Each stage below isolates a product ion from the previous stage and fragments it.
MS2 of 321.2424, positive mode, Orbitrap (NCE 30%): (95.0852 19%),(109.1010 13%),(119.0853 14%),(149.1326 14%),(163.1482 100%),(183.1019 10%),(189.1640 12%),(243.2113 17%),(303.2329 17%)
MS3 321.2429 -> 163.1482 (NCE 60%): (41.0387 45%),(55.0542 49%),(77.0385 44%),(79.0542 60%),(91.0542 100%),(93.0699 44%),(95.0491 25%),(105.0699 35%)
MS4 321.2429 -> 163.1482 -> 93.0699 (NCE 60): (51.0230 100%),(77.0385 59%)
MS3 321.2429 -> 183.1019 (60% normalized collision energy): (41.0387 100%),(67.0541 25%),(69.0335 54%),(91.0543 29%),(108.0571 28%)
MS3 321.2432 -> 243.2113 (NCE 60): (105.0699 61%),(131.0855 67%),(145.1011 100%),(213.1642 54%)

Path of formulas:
C20H33O3+ -(C8H14O3)-> C12H19+ -(C5H10)-> C7H9+
C20H33O3+ -(C10H18)-> C10H15O3+
C20H33O3+ -(C2H6O3)-> C18H27+
Q: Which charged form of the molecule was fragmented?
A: [M+H]+
Q: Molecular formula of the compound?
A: C20H32O3
Q: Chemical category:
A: Lipids and lipid-like molecules > Prenol lipids > Diterpenoids
Q: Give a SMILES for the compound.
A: CC1=CCC2C(C)(C)CCCC2(C)C12CCC(C)(CC(=O)O)O2
Q: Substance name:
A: Grindelic acid
